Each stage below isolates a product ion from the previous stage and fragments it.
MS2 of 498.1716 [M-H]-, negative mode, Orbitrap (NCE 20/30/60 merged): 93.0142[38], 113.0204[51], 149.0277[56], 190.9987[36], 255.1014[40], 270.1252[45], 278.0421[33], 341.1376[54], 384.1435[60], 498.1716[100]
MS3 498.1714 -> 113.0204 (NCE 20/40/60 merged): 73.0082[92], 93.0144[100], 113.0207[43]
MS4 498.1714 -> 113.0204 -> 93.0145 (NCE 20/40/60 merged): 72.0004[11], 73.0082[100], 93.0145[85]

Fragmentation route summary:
C27H26F2NO6- -(C21H23NO6)-> C6H3F2- -(FH)-> C6H2F-
{"formula": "C27H27F2NO6", "name": "Firategrast", "smiles": "O(C)c1cc(COCC)cc(OC)c1-c1ccc(CC(NC(=O)c2c(F)cccc2F)C(=O)O)cc1"}
